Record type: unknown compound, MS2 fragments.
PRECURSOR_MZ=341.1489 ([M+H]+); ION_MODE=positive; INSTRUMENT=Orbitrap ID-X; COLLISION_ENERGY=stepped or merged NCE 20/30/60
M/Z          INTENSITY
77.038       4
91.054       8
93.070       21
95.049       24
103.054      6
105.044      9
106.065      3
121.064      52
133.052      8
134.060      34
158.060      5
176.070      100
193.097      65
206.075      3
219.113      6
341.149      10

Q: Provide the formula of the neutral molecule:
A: C19H20N2O4
Q: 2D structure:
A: Cc1noc(C)c1-c1ccc(CNC(=O)C(C)Oc2ccccc2)o1
